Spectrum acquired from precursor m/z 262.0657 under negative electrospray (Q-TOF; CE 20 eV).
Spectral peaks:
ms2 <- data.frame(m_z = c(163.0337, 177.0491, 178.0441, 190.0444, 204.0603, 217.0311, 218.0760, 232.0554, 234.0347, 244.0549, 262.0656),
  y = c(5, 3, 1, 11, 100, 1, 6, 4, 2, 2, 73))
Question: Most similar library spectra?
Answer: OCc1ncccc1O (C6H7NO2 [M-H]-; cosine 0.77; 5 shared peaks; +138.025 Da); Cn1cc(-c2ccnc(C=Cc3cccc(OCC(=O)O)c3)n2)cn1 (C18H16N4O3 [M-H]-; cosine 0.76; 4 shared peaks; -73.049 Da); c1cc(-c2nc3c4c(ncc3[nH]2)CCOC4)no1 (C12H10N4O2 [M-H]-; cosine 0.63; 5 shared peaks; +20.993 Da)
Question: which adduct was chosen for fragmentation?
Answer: [M-H]-
Question: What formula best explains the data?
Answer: C12H13N3O2S
Question: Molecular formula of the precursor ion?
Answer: C12H12N3O2S-
Question: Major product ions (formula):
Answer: 232.0554 C11H10N3OS-; 218.0760 C11H12N3S-; 204.0603 C10H10N3S-; 190.0444 C9H8N3S-; 163.0337 C8H7N2S-
Question: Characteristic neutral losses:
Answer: CH2O (formaldehyde) to 232.0554; CO2 (carbon dioxide) to 218.0760
Question: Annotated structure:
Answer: c1c(CC)sc2ncnc(NC3CCOC3=O)c12
